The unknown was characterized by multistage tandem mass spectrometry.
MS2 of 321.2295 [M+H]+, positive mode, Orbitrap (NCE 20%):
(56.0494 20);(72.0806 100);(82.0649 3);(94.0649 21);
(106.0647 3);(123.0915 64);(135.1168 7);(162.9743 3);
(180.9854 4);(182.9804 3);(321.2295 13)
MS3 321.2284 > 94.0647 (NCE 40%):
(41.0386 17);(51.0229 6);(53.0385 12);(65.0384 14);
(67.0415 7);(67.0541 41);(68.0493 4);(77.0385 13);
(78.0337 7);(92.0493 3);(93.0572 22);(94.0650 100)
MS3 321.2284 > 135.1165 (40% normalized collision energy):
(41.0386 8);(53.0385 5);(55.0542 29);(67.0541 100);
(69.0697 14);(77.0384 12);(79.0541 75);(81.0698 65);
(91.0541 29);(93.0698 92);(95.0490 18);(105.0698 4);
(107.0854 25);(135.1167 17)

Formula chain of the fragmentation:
C17H29N4O2+ -(C11H21N3O2)-> C6H8N+
C17H29N4O2+ -(C7H14N4O2)-> C10H15+
Q: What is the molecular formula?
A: C17H28N4O2
Q: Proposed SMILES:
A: CC(O)c1cn(C2CN(C(=O)CCCC3CCCCC3)C2)nn1
